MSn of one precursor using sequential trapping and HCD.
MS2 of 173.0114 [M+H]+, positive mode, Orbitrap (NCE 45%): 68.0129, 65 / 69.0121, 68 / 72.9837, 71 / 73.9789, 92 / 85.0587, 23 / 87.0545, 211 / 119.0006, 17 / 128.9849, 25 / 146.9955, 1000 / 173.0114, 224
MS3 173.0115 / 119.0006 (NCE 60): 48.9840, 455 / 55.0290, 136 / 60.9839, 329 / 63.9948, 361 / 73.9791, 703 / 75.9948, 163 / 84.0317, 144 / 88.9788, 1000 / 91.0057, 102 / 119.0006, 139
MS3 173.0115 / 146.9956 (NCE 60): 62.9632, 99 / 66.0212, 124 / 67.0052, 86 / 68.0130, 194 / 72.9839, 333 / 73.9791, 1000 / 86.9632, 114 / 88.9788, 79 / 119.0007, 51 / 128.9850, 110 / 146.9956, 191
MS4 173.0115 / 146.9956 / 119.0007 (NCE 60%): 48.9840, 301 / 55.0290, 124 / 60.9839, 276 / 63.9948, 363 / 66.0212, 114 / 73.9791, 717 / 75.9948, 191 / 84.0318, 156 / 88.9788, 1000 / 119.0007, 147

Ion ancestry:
C6H6ClN2O2+, minus C3H2O gives C3H4ClN2O+
C6H6ClN2O2+, minus C2H2 gives C4H4ClN2O2+, minus CO gives C3H4ClN2O+
Anyone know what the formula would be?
C6H5ClN2O2
What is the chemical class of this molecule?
Organooxygen compounds / Ethers
Suggested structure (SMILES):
Clc1cc2c(nn1)OCCO2
